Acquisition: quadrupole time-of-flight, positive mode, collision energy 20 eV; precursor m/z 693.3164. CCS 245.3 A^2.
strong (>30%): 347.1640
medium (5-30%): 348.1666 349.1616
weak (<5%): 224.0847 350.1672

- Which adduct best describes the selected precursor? [2M+H]+
- Monoisotopic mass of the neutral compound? 346.1560
- Looking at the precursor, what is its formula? C36H47Cl2N8O2+
- Fragment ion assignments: 347.1640 C18H24ClN4O+
- What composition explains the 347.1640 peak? C18H24ClN4O+
- Determine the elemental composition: C18H23ClN4O
- Sum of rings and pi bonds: 9
- Does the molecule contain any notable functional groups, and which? tertiary amine; benzene ring; morpholine; aryl chloride
- Structure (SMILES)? CC1COC(c2cccc(Cl)c2)CN1Cc1nnc2n1CCCC2
